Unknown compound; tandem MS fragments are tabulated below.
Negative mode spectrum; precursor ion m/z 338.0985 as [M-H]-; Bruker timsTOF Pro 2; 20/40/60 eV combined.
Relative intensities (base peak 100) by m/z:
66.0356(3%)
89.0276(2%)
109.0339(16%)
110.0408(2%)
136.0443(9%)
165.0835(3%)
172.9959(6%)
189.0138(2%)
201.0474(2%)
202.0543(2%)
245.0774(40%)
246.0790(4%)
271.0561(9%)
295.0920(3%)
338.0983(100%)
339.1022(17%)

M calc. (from [M-H]-): 338.0985 + 1.0073 = 339.1058 Da
Only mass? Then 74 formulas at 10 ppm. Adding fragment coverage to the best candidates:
C16H22NO3PS -0.1 ppm, 86%
C17H22ClNO2S -0.6 ppm, 86%
C15H18FN3O3S +1.4 ppm, 86%
C10H19ClFN7OS +4.0 ppm, 86%
C18H17N3O2S +4.8 ppm, 86%
Tie-break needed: C15H18FN3O3S = C18H17N3O2S on fragment coverage. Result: C15H18FN3O3S (+1.4 ppm, RDBE 8).
Fragments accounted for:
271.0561 C11H12FN2O3S-, loss of C4H5N
245.0774 C10H14FN2O2S-, loss of C5H3NO
172.9959 C6H4FNO2S-, loss of C9H13N2O
136.0443 C4H10NO2S-, loss of C11H7FN2O
The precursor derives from N-[3-(tert-butylsulfamoyl)-4-fluorophenyl]-1H-pyrrole-2-carboxamide (C15H18FN3O3S), SMILES CC(C)(C)NS(=O)(=O)c1cc(NC(=O)c2ccc[nH]2)ccc1F.
